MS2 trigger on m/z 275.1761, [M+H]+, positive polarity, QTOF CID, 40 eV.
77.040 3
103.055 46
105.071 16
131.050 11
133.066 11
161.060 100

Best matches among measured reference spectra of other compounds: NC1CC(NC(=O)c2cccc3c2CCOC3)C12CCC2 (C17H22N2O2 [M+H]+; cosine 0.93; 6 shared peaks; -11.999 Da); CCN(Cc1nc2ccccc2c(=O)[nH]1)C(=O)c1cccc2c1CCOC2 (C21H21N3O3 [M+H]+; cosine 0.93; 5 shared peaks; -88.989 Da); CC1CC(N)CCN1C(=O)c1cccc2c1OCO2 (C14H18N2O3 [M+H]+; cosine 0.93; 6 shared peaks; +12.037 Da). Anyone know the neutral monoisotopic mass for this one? 274.1681. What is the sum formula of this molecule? C16H22N2O2. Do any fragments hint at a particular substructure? 77.040 = phenyl. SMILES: CNC1CCCN(C(=O)c2cccc3c2CCOC3)C1.
